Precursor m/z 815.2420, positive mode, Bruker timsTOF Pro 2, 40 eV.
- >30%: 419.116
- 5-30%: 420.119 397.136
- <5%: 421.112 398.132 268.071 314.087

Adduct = [2M+Na]+
Formula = C17H21FN4O4S
